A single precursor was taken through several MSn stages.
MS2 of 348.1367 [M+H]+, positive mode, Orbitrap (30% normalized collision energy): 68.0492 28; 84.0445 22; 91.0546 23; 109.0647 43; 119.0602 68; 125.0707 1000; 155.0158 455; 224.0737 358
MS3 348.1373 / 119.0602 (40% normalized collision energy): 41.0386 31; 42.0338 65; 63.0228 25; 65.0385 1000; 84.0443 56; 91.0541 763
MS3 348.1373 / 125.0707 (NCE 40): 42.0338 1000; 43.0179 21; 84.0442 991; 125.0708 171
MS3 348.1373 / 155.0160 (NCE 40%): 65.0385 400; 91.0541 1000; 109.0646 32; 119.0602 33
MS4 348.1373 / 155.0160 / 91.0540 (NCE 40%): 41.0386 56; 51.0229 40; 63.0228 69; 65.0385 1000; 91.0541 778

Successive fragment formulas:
C17H22N3O3S+, minus C10H15NO3S gives C7H7N2+
C17H22N3O3S+, minus C11H13NO2S gives C6H9N2O+
C17H22N3O3S+, minus C10H15N3O gives C7H7O2S+, minus O2S gives C7H7+
Write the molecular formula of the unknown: C17H21N3O3S. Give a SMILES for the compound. Cc1cc(OC2CCN(S(=O)(=O)c3ccc(C)cc3)C2)nc(C)n1.
